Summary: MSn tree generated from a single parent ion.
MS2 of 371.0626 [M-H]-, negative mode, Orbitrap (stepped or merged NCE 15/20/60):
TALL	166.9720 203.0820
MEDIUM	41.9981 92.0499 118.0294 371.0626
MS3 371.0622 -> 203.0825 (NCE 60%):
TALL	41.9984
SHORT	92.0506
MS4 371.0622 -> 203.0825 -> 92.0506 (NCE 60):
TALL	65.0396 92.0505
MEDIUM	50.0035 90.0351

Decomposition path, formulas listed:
C19H16ClN2O2S- -(C8H5ClS)-> C11H11N2O2- -(C5H5NO2)-> C6H6N-
FORMULA: C19H17ClN2O2S
SMILES: CC(C)NC(=O)c1cccc(NC(=O)c2sc3ccccc3c2Cl)c1
